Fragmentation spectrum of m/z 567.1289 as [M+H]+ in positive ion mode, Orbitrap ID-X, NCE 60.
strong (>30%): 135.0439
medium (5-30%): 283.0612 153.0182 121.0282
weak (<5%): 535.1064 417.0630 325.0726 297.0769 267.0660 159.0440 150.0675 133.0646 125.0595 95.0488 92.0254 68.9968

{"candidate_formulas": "C32H22O10 (+0.6 ppm), C21H24F6O11 (-1.2 ppm), C16H30F3O16P (-1.3 ppm), C25H27FN2O8S2 (+4.1 ppm); 405 CHNOPSFCl formulas within 5 ppm", "formula": "C32H22O10", "fragments": "283.0612 C16H11O5+; 153.0182 C7H5O4+; 135.0439 C8H7O2+", "diagnostic_ions": "153.0182 = flavonoid A-ring RDA ion (1,3A+)", "np_class": "Shikimates and Phenylpropanoids / Flavonoids", "smiles": "COc1ccc(-c2cc(=O)c3c(O)cc(O)c(-c4cc(-c5cc(=O)c6c(O)cc(O)cc6o5)ccc4OC)c3o2)cc1", "name": "Isoginkgetin", "reported_from": "Ginkgo biloba, Podocarpus neriifolius, among others"}
